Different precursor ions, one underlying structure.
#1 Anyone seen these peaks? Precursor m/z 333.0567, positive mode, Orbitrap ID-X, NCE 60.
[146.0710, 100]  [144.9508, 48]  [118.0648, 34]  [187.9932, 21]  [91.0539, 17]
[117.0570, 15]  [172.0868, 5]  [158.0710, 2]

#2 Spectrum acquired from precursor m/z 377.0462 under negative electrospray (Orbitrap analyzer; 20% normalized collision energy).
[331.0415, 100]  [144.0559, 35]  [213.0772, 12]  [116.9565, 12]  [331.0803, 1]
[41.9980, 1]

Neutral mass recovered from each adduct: 332.0494 from 333.0567 as [M+H]+; 332.0480 from 377.0462 as [M+HCOO]-.
1. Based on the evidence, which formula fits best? C15H13ClN4OS
2. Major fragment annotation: from the [M+HCOO]- precursor, 331.0415 C15H12ClN4OS-, 213.0772 C11H9N4O-, 144.0559 C8H6N3-, 116.9565 C4H2ClS-
3. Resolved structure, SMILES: O=C(NCCn1ccc(-c2ccncc2)n1)c1ccc(Cl)s1
